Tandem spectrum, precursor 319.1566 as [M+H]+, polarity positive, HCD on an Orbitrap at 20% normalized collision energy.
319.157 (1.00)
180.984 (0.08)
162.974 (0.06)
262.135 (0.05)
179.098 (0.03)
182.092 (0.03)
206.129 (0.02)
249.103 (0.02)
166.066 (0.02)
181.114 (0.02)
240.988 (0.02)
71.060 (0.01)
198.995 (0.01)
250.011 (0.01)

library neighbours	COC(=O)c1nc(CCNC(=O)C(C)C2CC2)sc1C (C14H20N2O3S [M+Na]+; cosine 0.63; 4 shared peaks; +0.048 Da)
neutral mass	318.1492
candidate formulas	C16H19FN4O2 (+0.4 ppm), C18H23ClN2O (-1.8 ppm), C13H23ClF4N2 (+2.3 ppm), C11H22F4N4S (-2.5 ppm); 18 CHNOPSFCl formulas within 5 ppm
formula	C16H19FN4O2
smiles	Cn1c(N2CCN(c3ccccc3F)CC2)cc(=O)n(C)c1=O
